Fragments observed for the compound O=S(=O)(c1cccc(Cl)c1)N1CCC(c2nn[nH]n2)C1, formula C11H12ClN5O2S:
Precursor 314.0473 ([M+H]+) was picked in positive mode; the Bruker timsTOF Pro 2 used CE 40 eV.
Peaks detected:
mass	INTENSITY
74.016	6
75.024	9
111.000	100
129.011	2
138.077	3
139.008	9
Collision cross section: 169.2
